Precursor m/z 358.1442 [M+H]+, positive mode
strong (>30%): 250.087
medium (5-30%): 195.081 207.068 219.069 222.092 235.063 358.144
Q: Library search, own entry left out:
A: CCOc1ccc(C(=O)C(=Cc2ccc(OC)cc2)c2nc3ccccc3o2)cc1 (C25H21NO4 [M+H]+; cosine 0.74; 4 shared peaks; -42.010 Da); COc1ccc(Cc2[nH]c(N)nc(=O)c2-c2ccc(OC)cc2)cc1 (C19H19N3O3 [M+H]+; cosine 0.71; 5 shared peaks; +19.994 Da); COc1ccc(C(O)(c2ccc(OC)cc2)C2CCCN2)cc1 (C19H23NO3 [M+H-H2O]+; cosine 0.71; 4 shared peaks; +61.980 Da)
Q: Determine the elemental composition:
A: C23H19NO3
Q: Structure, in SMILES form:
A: COc1ccc(C(=C2C(=O)Nc3ccccc32)c2ccc(OC)cc2)cc1
Q: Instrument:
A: Orbitrap ID-X
Q: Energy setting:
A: NCE 45%
